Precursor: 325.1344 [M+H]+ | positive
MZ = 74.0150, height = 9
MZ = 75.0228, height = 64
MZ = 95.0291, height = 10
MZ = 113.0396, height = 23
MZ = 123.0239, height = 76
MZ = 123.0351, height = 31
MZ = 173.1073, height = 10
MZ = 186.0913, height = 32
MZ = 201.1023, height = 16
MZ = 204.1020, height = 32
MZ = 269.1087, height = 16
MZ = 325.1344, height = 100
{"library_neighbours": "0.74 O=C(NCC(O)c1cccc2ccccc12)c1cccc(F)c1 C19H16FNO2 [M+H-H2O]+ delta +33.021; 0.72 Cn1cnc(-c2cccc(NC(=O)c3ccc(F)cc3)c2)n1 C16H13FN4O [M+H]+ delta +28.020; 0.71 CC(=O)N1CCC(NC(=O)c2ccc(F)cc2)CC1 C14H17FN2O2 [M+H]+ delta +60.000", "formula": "C19H17FN2O2", "fragments": "186.0913 C12H12NO+; 123.0239 C7H4FO+; 75.0228 C6H3+", "smiles": "c1(C(=O)Nc2cc3c4c(c2)C(C)C(=O)N4CCC3)ccccc1F", "instrument": "Orbitrap ID-X, MSn scans merged into one pseudo-MS2", "collision_energy": "stepped or merged NCE 20/40/45/60"}
